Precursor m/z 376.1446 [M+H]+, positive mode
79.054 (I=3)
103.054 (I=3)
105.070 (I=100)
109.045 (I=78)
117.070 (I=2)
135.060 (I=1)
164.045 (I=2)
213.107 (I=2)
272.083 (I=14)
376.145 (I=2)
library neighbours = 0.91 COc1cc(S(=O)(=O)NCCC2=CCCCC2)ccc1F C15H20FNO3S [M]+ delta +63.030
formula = C22H18FN3O2
diagnostic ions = 109.045 = fluorobenzyl
smiles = O=c1c2ncccc2n(Cc2ccccc2F)c(=O)n1CCc1ccccc1
instrument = Orbitrap ID-X
collision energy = NCE 45
